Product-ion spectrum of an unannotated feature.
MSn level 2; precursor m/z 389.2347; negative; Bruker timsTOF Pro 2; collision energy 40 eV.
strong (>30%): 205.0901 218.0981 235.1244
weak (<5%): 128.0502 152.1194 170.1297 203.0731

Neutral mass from [M-H]-: 389.2347 + 1.0073 = 390.2420 Da.
Within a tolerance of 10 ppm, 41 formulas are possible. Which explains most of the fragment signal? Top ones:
C24H30N4O 0.0 ppm, 100%
C20H35FO6 +0.5 ppm, 84%
C20H38O5S -5.2 ppm, 83%
C13H30N10O4 -8.1 ppm, 83%
C21H40ClO2P -8.9 ppm, 83%
Annotation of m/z 235.1244 as C16H15N2- requires C24H30N4O; C20H35FO6 cannot supply it.
Of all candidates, C24H30N4O explains the product ions best (0.0 ppm, RDBE 12).
Peak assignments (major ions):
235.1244 C16H15N2-, loss of C8H14N2O
218.0981 C16H12N-, loss of C8H17N3O
205.0901 C15H11N-, loss of C9H18N3O
170.1297 C8H16N3O-, loss of C16H13N
Possible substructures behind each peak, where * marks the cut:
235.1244 *NCC(c1ccccc1)c1c[nH]c2ccccc12
218.0981 *CC(c1ccccc1)c1c[nH]c2ccccc12
205.0901 *C(c1ccccc1)c1c[nH]c2ccccc12
170.1297 *NC(=O)NCCCN1CCCC1
This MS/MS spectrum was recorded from O=C(NCCCN1CCCC1)NCC(c1ccccc1)c1c[nH]c2ccccc12, which has the formula C24H30N4O.
